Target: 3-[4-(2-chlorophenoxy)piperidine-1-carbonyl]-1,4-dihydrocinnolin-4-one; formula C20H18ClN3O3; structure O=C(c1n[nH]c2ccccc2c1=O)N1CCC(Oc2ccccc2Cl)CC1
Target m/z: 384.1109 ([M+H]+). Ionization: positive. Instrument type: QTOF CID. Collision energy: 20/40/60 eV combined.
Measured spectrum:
84.082|9
89.040|4
90.035|14
117.046|13
145.041|68
173.036|55
202.062|11
212.084|6
256.109|26
384.112|100
